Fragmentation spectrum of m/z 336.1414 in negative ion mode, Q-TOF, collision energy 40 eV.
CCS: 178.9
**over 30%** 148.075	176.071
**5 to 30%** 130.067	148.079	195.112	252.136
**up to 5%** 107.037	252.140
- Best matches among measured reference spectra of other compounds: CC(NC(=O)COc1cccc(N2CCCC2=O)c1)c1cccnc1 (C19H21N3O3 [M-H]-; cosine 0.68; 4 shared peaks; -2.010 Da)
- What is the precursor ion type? [M-H]-
- Based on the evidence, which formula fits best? C18H21F2NO3
- Enter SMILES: O=C(O)C1Cc2ccccc2CN1C(=O)CC1CCCCC1(F)F
